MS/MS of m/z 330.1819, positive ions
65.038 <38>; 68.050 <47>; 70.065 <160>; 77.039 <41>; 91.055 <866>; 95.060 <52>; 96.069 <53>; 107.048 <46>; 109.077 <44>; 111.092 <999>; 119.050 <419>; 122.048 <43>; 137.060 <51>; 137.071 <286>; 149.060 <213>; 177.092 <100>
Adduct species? [M+H]+
Formulas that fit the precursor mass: C18H23N3O3 (+2.1 ppm), C13H29FNO5P (-6.4 ppm), C11H28N3O6P (+9.3 ppm), C16H22F3N3O (+9.5 ppm); 35 CHNOPSFCl formulas within 10 ppm
So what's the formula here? C18H23N3O3
Fragment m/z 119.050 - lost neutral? C10H17N3O2
Fingerprint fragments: 91.055 = benzyl/tropylium
Ring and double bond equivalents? 9
Translate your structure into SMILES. Cc1nn(C)c(C)c1C(=O)NC(C)c1ccc2c(c1)OCCCO2
Compound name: N-[1-(3,4-dihydro-2H-1,5-benzodioxepin-7-yl)ethyl]-1,3,5-trimethyl-1H-pyrazole-4-carboxamide
MS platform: Bruker timsTOF Pro 2
CE: 60 eV
Collision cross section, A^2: 184.3
